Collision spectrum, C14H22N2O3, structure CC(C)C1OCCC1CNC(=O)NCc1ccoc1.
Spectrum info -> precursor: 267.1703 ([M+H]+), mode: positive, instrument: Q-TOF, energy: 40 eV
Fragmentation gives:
109.102 100
81.033 92
67.054 67
81.070 49
83.085 34
79.055 15
107.086 15
71.049 11
Ion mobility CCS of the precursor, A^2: 161.7
